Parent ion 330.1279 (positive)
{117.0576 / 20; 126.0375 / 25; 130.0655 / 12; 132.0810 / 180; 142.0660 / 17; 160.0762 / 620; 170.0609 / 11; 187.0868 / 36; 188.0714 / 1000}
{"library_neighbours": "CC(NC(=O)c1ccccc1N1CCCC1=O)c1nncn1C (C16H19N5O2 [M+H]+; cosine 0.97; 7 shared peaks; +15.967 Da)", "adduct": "[M+H]+", "formula": "C17H19N3O2S", "precursor_ion": "C17H20N3O2S+", "smiles": "Cc1cnc(C(C)NC(=O)c2ccccc2N2CCCC2=O)s1", "instrument": "Bruker timsTOF Pro 2", "collision_energy": "40 eV", "ccs": "172.0"}
